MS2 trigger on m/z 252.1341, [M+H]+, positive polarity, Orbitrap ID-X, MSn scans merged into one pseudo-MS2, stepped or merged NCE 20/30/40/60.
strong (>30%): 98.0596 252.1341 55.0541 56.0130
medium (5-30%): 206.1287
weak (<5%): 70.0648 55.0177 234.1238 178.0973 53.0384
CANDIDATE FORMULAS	C10H19F2N3S (+0.2 ppm), C12H17N3O3 (-0.7 ppm), C7H18ClN7O (+2.7 ppm)
FORMULA	C12H17N3O3
SMILES	O1CCC(c2nnc(C(=O)N3CCCC3)o2)CC1
